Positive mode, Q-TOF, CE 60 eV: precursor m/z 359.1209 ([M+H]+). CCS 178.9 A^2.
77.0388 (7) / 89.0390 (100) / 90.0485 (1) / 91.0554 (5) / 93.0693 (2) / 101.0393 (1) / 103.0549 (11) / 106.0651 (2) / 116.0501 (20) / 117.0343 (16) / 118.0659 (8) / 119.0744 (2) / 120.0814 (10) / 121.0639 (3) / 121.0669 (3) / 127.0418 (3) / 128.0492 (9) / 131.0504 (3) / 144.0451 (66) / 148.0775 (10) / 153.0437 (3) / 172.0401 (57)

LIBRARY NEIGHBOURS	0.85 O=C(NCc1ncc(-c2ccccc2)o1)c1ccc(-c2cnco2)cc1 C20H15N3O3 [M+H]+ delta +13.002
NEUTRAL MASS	358.1129
CANDIDATE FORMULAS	C19H16F2N2O3 (+2.0 ppm), C9H17F3N8O2S (-3.1 ppm), C13H26O7S2 (+4.5 ppm), C14H19FN4O4S (+7.0 ppm), C18H24ClFO2S (-9.3 ppm); 100 CHNOPSFCl formulas within 10 ppm
FORMULA	C19H16F2N2O3
PRECURSOR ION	C19H17F2N2O3+
DIAGNOSTIC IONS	77.0388 = phenyl
SMILES	O=C(NCCc1ccccc1OC(F)F)c1c[nH]c(=O)c2ccccc12
